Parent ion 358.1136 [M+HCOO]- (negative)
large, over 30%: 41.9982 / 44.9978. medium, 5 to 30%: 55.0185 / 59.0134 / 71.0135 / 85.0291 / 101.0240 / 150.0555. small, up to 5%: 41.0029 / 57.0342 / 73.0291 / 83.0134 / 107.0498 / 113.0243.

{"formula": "C14H19NO7", "fragments": "71.0135 C3H3O2-, 44.9978 CHO2-, 41.9982 CNO-", "groups": "amide, alcohol, glycoside, benzene ring", "smiles": "NC(=O)C(OC1OC(CO)C(O)C(O)C1O)c1ccccc1", "name": "(2R)-2-phenyl-2-[(2S,3R,4S,5S,6R)-3,4,5-trihydroxy-6-(hydroxymethyl)oxan-2-yl]oxyacetamide", "instrument": "Orbitrap ID-X", "collision_energy": "NCE 60"}
